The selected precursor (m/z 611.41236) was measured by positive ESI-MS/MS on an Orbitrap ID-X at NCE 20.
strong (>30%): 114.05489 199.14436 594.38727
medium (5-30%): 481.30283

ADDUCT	[M+NH4]+
FORMULA	C30H51N5O7
NEUTRAL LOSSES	H3N (ammonia from the adduct) to 594.38727
CLASS	Peptidomimetics / Depsipeptides
SMILES	CCC(C)C1NC(=O)C2CCCN2C(=O)C(CC(C)C)OC(=O)CCNC(=O)C(C)N(C)C(=O)C(C(C)C)N(C)C1=O
NAME	Destruxin B
MAIN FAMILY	Clavicipitaceae
